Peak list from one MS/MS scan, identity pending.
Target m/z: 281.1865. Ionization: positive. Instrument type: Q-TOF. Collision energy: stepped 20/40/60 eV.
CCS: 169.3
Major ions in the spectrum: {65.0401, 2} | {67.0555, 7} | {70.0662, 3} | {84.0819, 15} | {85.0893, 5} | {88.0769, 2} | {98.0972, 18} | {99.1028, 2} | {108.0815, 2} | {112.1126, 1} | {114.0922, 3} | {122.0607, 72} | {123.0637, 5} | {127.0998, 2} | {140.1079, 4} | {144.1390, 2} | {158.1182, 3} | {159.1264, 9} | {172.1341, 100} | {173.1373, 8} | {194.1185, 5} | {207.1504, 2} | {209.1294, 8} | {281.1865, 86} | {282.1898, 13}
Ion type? [M+H]+
Best-fit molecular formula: C15H24N2O3
Which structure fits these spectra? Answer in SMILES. COCC1CN(Cc2ncc(C3CC3)o2)CC(C)(C)O1
